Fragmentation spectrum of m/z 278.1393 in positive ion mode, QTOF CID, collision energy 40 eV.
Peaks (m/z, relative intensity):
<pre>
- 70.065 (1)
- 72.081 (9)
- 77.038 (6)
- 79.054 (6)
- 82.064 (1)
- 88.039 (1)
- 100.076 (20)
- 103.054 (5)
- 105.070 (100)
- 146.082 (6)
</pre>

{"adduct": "[M+H]+", "formula": "C15H19NO4", "smiles": "Cc1ccccc1CC(=O)N1CC(C)OC(C(=O)O)C1"}
